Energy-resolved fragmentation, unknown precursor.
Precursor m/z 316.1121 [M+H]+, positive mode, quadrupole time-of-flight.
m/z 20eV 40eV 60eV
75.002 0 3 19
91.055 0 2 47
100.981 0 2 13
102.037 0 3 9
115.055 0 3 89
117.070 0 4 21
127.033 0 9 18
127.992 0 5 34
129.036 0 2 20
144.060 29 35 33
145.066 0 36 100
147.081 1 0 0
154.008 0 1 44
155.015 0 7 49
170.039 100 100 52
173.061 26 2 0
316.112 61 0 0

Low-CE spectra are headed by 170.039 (C6H8N3OS+); high-CE spectra are headed by 145.066 (C10H9O+).
formula	C16H17N3O2S
smiles	Cc1ccc2occ(CC(=O)Nc3nnc(C(C)C)s3)c2c1
